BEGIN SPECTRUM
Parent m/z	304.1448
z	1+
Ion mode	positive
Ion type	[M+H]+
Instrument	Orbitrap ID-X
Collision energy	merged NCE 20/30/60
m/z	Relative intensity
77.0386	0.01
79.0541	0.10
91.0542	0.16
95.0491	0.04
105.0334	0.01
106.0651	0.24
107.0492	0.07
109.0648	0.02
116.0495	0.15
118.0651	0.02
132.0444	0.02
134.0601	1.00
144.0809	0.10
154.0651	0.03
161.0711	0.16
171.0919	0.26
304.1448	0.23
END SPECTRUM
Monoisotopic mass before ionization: 303.1372. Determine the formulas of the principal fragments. 171.0919 C11H11N2+; 161.0711 C9H9N2O+; 144.0809 C10H10N+; 134.0601 C8H8NO+; 116.0495 C8H6N+; 106.0651 C7H8N+; 91.0542 C7H7+; 79.0541 C6H7+. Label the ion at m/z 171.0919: C11H11N2+. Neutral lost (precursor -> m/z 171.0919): C8H7NO. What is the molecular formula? C19H17N3O. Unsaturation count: 13. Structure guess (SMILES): CN1c2ccccc2C(=O)N2CCc3c([nH]c4ccccc34)C21. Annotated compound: Evodiamine.
